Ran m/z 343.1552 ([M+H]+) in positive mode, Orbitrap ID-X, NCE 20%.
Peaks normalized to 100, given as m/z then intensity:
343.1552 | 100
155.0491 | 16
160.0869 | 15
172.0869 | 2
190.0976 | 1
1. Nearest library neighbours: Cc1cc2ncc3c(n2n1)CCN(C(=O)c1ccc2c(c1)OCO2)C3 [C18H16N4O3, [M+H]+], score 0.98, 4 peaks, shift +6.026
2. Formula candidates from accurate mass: C21H18N4O (-0.4 ppm), C11H27N4O4PS (-3.3 ppm), C20H22O5 (+3.5 ppm), C18H24F2O2S (+4.1 ppm); 28 CHNOPSFCl formulas within 5 ppm
3. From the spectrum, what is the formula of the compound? C21H18N4O
4. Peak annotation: 160.0869 C9H10N3+; 155.0491 C11H7O+
5. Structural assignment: Cc1cc2ncc3c(n2n1)CCN(C(=O)c1cccc2ccccc12)C3
